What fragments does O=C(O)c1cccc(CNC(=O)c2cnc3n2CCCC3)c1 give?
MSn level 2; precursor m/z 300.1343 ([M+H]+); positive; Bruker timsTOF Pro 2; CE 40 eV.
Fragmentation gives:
|| peak || m/z || интенсивность [%] || отнесение ||
|| 1 || 81.045 || 27 || C4H5N2+ ||
|| 2 || 82.052 || 16 || C4H6N2+ ||
|| 3 || 123.092 || 100 || C7H11N2+ ||
|| 4 || 135.045 || 71 || C8H7O2+ ||
|| 5 || 149.072 || 95 || C8H9N2O+ ||
|| 6 || 164.082 || 11 || C8H10N3O+ ||
|| 7 || 282.124 || 36 || C16H16N3O2+ ||
|| 8 || 300.134 || 64 || C16H18N3O3+ ||
CCS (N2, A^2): 173.1
